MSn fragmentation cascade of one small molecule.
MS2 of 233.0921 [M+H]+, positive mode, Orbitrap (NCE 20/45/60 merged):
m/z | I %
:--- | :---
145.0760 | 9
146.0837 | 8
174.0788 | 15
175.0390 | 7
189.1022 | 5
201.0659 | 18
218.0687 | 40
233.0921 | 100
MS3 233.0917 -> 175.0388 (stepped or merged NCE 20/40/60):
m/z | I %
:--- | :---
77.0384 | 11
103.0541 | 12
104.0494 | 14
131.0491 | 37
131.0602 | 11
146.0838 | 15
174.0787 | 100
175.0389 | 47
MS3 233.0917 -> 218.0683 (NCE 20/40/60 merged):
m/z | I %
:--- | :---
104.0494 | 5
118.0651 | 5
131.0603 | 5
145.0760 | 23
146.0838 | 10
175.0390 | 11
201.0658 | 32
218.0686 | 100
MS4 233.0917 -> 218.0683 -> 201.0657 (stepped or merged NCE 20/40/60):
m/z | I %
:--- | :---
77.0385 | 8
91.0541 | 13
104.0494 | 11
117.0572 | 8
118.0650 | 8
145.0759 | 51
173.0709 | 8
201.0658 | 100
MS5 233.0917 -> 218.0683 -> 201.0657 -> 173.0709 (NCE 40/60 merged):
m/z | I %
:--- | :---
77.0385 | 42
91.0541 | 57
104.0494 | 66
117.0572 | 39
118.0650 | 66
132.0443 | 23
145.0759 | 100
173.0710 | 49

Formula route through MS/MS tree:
C12H13N2O3+ -(C2H6N2)-> C10H7O3+
C12H13N2O3+ -(CH3)-> C11H10N2O3+ -(HO)-> C11H9N2O2+ -(CO)-> C10H9N2O+
1. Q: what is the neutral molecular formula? C12H12N2O3
2. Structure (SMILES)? C(=O)(O)c1ccc(OC)c(-c2ccn(C)n2)c1
3. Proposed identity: 4-methoxy-3-(1-methyl-1H-pyrazol-3-yl)benzoic acid
